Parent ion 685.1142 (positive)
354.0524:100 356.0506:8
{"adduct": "[2M+Na]+", "neutral_mass": "331.0627", "formula": "C15H13N3O4S", "instrument": "Bruker timsTOF Pro 2", "collision_energy": "stepped 20/40/60 eV", "ccs": "239.7"}
